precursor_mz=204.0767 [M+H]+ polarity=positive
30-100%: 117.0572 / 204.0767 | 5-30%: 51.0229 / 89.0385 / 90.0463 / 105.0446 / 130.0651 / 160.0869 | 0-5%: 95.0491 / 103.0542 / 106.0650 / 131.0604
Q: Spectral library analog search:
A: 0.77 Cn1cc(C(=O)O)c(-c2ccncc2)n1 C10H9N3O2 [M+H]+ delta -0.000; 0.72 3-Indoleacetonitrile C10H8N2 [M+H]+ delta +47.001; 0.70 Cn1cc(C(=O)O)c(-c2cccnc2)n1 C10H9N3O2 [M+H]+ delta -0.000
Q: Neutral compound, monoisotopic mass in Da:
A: 203.0695
Q: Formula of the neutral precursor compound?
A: C10H9N3O2
Q: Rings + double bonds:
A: 8
Q: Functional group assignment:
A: carboxylic acid; pyridine; pyrazole
Q: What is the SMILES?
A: Cn1nc(-c2ccncc2)cc1C(=O)O
Q: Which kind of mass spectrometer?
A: Orbitrap ID-X, MSn scans merged into one pseudo-MS2
Q: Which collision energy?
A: NCE 20/40/60 merged
